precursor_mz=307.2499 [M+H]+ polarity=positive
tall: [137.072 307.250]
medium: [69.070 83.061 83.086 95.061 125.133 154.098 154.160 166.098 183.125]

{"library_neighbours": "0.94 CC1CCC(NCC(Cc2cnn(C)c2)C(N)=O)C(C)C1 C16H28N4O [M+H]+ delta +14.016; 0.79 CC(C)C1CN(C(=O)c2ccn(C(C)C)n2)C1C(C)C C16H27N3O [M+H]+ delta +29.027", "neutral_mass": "306.2420", "formula": "C17H30N4O", "smiles": "CC1CC(C)(C)CCC1NCC(Cc1cnn(C)c1)C(N)=O", "instrument": "Bruker timsTOF Pro 2", "collision_energy": "20/40/60 eV combined", "ccs": "169.5"}
